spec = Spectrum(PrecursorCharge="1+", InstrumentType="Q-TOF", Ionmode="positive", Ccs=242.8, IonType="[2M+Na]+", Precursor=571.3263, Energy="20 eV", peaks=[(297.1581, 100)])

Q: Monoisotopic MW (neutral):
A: 274.1681
Q: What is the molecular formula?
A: C16H22N2O2
Q: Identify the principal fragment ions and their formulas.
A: 297.1581 C16H22N2NaO2+
